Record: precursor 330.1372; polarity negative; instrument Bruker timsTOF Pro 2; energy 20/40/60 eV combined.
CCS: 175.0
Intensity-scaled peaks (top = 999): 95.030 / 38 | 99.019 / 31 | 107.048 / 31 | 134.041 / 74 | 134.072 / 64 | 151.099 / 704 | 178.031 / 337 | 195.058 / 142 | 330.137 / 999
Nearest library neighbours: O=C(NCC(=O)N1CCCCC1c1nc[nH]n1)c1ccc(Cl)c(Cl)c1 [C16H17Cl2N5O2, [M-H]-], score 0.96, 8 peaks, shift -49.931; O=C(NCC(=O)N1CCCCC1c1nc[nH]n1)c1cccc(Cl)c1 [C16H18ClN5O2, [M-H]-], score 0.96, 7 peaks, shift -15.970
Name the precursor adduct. [M-H]-
Determine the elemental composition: C16H18FN5O2
Which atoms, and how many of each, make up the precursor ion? C16H17FN5O2-
Compound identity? 3-fluoro-N-{2-oxo-2-[2-(1H-1,2,4-triazol-3-yl)piperidin-1-yl]ethyl}benzamide
Give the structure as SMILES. O=C(NCC(=O)N1CCCCC1c1nc[nH]n1)c1cccc(F)c1
